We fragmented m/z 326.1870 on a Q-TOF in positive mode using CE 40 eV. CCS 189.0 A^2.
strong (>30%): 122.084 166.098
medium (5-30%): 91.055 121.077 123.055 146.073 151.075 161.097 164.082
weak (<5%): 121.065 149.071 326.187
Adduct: [M+H]+
Formula: C19H23N3O2
Smiles: COc1ccc(C(NC(=O)c2ccnc(N(C)C)c2)C2CC2)cc1
